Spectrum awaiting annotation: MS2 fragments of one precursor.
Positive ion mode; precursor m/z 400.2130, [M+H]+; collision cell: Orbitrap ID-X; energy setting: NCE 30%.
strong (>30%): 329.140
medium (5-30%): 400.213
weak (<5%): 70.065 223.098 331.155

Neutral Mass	399.2059
Precursor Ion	C24H26N5O+
Fragments	331.155 C20H19N4O+; 329.140 C20H17N4O+; 223.098 C13H11N4+; 70.065 C4H8N+
Neutral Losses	C4H9N (pyrrolidine) to 329.140
Diagnostic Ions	70.065 = pyrrolinium (proline/pyrrolidine immonium)
Formula	C24H25N5O
Rdbe	15
Groups	tertiary amine, benzene ring, pyrrolidine, pyrazole, pyrimidine
Smiles	Cc1ccc(-n2ncc3c(=O)n(-c4ccc(CN5CCCC5)cc4)c(C)nc32)cc1
